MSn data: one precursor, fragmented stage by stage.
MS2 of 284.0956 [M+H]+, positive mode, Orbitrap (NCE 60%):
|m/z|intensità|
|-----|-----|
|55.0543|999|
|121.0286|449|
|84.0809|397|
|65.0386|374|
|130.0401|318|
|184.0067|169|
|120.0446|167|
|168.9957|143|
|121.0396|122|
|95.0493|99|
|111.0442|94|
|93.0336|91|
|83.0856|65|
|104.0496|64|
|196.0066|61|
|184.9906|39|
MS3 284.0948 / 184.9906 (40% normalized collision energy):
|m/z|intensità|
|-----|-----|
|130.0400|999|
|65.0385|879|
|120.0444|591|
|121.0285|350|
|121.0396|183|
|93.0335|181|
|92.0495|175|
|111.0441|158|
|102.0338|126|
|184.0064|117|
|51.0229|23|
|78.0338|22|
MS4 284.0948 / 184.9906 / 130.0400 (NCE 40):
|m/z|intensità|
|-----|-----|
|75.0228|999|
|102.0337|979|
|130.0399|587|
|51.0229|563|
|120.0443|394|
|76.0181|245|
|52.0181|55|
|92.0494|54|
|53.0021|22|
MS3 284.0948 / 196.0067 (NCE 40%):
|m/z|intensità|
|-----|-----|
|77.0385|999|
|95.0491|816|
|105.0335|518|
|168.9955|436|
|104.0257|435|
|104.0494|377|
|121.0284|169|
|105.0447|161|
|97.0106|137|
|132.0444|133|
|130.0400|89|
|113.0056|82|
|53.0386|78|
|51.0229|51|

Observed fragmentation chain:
C13H18NO4S+, minus C6H13N gives C7H5O4S+
C13H18NO4S+, minus C5H12O gives C8H6NO3S+
{"formula": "C13H17NO4S", "smiles": "C1CCN(S(=O)(=O)c2ccccc2C(=O)O)C(C)C1", "name": "2-[(2-methylpiperidin-1-yl)sulfonyl]benzoic acid"}
